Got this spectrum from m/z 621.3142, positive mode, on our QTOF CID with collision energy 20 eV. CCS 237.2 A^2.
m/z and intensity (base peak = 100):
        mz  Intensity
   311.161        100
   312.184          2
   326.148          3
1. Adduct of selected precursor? [2M+H]+
2. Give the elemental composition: C16H18N6O
3. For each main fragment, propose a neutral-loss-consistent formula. 311.161 C16H19N6O+
4. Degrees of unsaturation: 11
